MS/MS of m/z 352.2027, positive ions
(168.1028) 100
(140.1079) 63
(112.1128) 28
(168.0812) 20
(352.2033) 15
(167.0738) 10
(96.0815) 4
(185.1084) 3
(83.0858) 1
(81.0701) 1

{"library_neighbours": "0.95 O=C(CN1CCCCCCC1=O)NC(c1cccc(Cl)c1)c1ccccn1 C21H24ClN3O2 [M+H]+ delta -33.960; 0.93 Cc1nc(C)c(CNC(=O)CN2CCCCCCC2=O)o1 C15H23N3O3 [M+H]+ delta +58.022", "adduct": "[M+H]+", "formula": "C21H25N3O2", "precursor_ion": "C21H26N3O2+", "fragments": "185.1084 C12H13N2+; 168.1028 C9H14NO2+; 168.0812 C12H10N+; 167.0738 C12H9N+; 140.1079 C8H14NO+; 112.1128 C7H14N+; 96.0815 C6H10N+", "smiles": "O=C(CN1CCCCCCC1=O)NC(c1ccccc1)c1ccccn1", "instrument": "Bruker timsTOF Pro 2", "collision_energy": "stepped 20/40/60 eV", "ccs": "185.1"}
